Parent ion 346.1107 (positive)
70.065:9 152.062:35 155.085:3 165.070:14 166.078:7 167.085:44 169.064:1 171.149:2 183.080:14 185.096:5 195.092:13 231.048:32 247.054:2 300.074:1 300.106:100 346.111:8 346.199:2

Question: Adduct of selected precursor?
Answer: [M+H]+
Question: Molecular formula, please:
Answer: C18H19NO4S
Question: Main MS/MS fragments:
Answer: 300.106 C17H18NO2S+, 167.085 C13H11+, 152.062 C12H8+
Question: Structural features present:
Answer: carboxylic acid; sulfonamide; benzene ring; pyrrolidine
Question: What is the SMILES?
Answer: Cc1ccc(-c2ccc(S(=O)(=O)N3CCCC3C(=O)O)cc2)cc1
Question: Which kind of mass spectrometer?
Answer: Orbitrap ID-X
Question: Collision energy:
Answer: stepped or merged NCE 15/20/60
